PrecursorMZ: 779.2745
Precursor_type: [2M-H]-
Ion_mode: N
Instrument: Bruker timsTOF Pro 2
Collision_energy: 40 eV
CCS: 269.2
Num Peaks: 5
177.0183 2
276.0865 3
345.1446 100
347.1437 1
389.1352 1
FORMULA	C20H23FN2O3S
FRAGMENTS	345.1446 C19H22FN2OS-
NAME	3-(4-{[5-(3-fluorophenyl)thiophen-2-yl]methyl}piperazin-1-yl)-2,2-dimethyl-3-oxopropanoic acid
SMILES	CC(C)(C(=O)O)C(=O)N1CCN(Cc2ccc(-c3cccc(F)c3)s2)CC1
